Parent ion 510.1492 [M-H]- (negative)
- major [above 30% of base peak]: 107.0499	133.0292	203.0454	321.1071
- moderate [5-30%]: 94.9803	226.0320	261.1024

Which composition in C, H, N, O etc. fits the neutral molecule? C29H25N3O4S. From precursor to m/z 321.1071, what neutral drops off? C10H7NO3. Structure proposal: Cc1ccccc1C(=O)N1CCc2cc(-c3nc(NC(=O)Cc4ccc5c(c4)OCO5)sc3C)ccc21. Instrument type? Orbitrap ID-X. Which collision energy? NCE 60.
